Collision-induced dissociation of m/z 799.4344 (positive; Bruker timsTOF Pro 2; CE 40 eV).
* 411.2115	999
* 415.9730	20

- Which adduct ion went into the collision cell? [2M+Na]+
- Formula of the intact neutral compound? C19H28N6O3
- Fragment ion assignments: 411.2115 C19H28N6NaO3+
- IHD? 9
